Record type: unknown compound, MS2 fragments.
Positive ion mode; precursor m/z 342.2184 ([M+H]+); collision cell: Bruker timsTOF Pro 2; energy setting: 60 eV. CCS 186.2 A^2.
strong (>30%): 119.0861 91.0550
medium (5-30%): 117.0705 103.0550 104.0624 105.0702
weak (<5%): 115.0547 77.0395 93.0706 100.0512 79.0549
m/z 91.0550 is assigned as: C7H7+. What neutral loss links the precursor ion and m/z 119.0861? C11H17N3O2. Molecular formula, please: C20H27N3O2. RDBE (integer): 9. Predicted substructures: amide, benzene ring. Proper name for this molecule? N-cyclohexyl-2-{5-[2-(2-methylphenyl)propyl]-1,2,4-oxadiazol-3-yl}acetamide. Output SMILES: Cc1ccccc1C(C)Cc1nc(CC(=O)NC2CCCCC2)no1.
